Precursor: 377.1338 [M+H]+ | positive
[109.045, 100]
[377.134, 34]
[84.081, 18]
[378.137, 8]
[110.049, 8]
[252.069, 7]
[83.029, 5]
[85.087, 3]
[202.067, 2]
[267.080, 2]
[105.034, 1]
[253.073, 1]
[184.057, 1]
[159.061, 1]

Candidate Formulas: C19H21FN2O3S (+2.2 ppm), C14H21F5N2O2S (+5.7 ppm), C13H21ClF4N4O2 (-6.4 ppm), C17H21N4O4P (-9.4 ppm); 130 CHNOPSFCl formulas within 10 ppm
Formula: C19H21FN2O3S
Smiles: O=C(NCc1ccc(F)cc1)c1cccc(S(=O)(=O)N2CCCCC2)c1
Instrument: Bruker timsTOF Pro 2
Collision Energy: 20/40/60 eV combined
Ccs: 196.4
